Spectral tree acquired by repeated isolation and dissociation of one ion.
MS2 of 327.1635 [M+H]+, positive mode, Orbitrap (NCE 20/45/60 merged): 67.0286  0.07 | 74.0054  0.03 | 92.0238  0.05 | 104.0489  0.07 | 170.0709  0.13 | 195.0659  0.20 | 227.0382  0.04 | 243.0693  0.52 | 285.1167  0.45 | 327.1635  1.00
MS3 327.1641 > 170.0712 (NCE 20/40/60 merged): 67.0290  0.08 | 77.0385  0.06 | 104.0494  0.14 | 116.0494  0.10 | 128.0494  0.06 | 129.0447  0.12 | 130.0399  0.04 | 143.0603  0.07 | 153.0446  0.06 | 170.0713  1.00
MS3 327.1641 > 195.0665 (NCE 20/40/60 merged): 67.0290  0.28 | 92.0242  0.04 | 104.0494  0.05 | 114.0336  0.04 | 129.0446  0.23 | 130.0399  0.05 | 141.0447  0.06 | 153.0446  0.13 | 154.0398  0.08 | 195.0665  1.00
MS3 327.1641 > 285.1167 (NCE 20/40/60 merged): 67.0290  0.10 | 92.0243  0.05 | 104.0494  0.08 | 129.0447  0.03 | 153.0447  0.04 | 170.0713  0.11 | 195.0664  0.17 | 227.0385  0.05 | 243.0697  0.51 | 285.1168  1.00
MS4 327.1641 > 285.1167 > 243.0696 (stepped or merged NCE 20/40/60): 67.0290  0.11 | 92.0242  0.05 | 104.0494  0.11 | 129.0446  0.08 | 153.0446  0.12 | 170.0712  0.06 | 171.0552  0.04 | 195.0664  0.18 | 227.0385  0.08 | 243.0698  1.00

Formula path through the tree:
C18H23N4S+ -(C3H6)-> C15H17N4S+ -(C3H6)-> C12H11N4S+
- Candidate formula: C18H22N4S
- In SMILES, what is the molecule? CCCN(CCC)c1nc(SC)nc(-c2ccccc2)c1C#N
